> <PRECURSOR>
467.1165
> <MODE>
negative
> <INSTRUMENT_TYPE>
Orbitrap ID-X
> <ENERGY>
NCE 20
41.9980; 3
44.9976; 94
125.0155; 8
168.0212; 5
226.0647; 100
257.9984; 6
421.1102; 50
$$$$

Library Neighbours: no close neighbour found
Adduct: [M+HCOO]-
Candidate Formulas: C19H23ClN4O3S (+0.8 ppm), C14H31O8PS2 (-3.6 ppm), C21H24Cl2N2O3 (+4.5 ppm), C16H29ClF2O4S2 (+4.5 ppm); 121 CHNOPSFCl formulas within 5 ppm
Formula: C19H23ClN4O3S
Diagnostic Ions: 41.9980 = cyanate
Rdbe: 10
Smiles: O=C(Cc1ccccc1Cl)NCCS(=O)(=O)N1CCN(c2ccccn2)CC1
